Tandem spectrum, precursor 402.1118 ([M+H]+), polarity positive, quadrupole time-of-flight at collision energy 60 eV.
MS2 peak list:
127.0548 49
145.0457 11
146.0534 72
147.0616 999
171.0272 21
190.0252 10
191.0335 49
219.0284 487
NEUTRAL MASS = 401.1032
PRECURSOR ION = C20H21FN3OS2+
FRAGMENTS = 219.0284 C12H8FOS+; 191.0335 C11H8FS+
FORMULA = C20H20FN3OS2
RDBE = 12
GROUPS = amide, aniline nitrogen, benzene ring, piperazine, thiophene, thiazole, aryl fluoride
SMILES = n1cc(C)sc1N1CCN(C(=O)c2cc(C)c(-c3ccc(F)cc3)s2)CC1
